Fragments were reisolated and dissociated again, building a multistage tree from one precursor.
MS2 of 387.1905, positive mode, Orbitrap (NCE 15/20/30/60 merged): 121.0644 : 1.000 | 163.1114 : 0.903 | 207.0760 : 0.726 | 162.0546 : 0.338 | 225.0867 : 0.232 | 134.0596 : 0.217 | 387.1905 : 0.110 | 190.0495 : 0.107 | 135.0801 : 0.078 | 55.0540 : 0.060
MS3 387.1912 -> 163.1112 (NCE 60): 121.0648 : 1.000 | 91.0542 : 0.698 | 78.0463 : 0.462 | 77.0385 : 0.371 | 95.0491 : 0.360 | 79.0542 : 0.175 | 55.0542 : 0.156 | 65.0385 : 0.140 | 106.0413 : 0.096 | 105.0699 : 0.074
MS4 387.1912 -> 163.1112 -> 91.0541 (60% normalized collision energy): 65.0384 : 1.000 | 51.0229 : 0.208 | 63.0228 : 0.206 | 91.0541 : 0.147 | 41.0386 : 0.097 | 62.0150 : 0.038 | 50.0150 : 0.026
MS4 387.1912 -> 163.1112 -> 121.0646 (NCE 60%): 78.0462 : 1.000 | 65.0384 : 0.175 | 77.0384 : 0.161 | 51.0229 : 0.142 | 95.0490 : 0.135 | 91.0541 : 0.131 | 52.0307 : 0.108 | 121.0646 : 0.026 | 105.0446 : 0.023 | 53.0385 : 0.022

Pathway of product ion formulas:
C21H27N2O5+ -(C10H12N2O4)-> C11H15O+ -(C4H8O)-> C7H7+
C21H27N2O5+ -(C10H12N2O4)-> C11H15O+ -(C3H6)-> C8H9O+
ADDUCT	[M+H]+
FORMULA	C21H26N2O5
CLASS	Benzoxazinones
SMILES	OC(CNC(C)(C)Cc1ccc(OC)cc1)c1cc(O)cc2c1OCC(=O)N2
NAME	Olodaterol
